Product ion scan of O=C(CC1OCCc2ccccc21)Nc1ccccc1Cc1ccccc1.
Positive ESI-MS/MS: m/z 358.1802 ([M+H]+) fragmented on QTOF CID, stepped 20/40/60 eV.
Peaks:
77.039 3 C6H5+
79.055 3 C6H7+
91.055 6 C7H7+
103.055 4 C8H7+
105.070 15 C8H9+
106.067 5 C7H8N+
115.055 5 C9H7+
132.045 3 C8H6NO+
133.065 100 C9H9O+
184.113 12 C13H14N+
358.181 9 C24H24NO2+
